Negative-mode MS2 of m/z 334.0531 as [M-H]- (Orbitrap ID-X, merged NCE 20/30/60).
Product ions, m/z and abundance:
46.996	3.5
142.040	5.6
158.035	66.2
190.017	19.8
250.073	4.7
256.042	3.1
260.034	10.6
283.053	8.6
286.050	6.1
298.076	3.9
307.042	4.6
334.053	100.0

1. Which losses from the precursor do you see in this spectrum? CH4S (methanethiol) to 286.050
2. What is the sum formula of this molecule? C14H14ClN5OS
3. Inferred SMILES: CSCCNc1cnn(-c2nc3ccccc3[nH]2)c(=O)c1Cl
